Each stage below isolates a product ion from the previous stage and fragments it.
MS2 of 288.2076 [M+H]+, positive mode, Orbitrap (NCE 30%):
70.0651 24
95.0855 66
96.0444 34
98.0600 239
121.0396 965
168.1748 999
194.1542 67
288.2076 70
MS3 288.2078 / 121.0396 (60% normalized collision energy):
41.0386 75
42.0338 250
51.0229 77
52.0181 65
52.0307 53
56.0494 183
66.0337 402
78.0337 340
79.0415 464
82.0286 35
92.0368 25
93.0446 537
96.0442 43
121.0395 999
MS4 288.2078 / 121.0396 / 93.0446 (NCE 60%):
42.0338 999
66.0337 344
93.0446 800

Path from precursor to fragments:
C17H26N3O+, minus C11H21N gives C6H5N2O+, minus CO gives C5H5N2+
Q: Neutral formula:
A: C17H25N3O
Q: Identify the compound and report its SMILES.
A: O=C(Nc1ccncc1)N1CCCC1CC1CCCCC1
